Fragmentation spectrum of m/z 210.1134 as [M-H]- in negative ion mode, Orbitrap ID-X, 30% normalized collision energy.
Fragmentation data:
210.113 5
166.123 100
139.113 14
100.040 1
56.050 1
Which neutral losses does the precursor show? CO2 (carbon dioxide) to 166.123. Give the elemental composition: C11H17NO3. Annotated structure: O=C(O)C1CN(C(=O)C2CCCCC2)C1. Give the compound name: 1-cyclohexanecarbonylazetidine-3-carboxylic acid.
